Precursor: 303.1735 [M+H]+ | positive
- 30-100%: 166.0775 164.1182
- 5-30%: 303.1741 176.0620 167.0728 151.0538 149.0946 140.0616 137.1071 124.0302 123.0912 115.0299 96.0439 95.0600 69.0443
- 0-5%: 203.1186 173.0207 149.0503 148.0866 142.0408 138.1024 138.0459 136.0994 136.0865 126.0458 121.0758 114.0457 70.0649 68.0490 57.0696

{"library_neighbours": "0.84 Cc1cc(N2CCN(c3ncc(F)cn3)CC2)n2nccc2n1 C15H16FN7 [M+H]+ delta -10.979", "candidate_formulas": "C14H23F5O (-2.3 ppm), C15H19FN6 (+2.3 ppm), C22H22O (-2.8 ppm), C11H24F2N2O5 (+3.0 ppm), C16H27ClO3 (+4.5 ppm); 9 CHNOPSFCl formulas within 5 ppm", "formula": "C15H19FN6", "precursor_ion": "C15H20FN6+", "smiles": "CC(C)c1nccc(N2CCN(c3ncc(F)cn3)CC2)n1", "instrument": "Orbitrap ID-X", "collision_energy": "NCE 60"}
